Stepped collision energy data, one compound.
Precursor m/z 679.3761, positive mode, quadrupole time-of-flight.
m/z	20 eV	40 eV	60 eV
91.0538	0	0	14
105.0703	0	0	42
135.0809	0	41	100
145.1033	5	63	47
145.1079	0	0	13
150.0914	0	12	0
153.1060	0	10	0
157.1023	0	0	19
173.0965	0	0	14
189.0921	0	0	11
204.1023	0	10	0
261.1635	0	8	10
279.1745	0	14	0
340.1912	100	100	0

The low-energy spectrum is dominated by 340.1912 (C21H26NO3+), the high-energy spectrum by 135.0809 (C9H11O+).
Adduct	[2M+H]+
Fragments	340.1912 C21H26NO3+, 204.1023 C12H14NO2+, 189.0921 C12H13O2+, 173.0965 C12H13O+, 157.1023 C12H13+, 150.0914 C9H12NO+, 145.1033 C11H13+, 135.0809 C9H11O+
Formula	C21H25NO3
Smiles	O=C(NCc1ccc(CCO)cc1)C1CCCOC1c1ccccc1
Name	(2R,3R)-N-{[4-(2-hydroxyethyl)phenyl]methyl}-2-phenyloxane-3-carboxamide
